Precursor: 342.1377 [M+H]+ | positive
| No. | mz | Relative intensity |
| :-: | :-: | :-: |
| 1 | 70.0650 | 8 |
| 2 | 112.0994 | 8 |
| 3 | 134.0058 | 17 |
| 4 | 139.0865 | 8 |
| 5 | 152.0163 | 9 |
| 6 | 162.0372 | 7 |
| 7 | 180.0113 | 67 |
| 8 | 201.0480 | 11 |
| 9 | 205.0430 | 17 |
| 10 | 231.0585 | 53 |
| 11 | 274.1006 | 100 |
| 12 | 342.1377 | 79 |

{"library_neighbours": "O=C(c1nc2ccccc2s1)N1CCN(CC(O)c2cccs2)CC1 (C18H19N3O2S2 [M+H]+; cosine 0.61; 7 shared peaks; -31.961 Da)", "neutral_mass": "341.1310", "formula": "C17H19N5OS", "smiles": "O=C(c1nc2ccccc2s1)N1CCN(CCn2cccn2)CC1", "instrument": "Orbitrap ID-X, MSn scans merged into one pseudo-MS2", "collision_energy": "stepped or merged NCE 20/30/40/60"}
